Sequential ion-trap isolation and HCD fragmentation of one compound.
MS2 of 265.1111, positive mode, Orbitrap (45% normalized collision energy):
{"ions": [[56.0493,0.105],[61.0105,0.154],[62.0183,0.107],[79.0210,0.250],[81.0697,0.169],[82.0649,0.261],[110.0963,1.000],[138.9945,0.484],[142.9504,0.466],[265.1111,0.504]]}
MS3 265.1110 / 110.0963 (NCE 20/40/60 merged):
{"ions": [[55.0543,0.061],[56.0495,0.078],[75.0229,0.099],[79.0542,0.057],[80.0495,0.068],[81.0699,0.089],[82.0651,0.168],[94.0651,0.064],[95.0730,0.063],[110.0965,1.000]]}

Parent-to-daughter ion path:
C14H18ClN2O+, minus C7H6ClNO gives C7H12N+
1. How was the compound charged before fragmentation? [M+H]+
2. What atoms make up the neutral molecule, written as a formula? C14H17ClN2O
3. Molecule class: Benzoic acids and derivatives
4. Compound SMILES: O=C(NC1CN2CCC1CC2)c1ccc(Cl)cc1
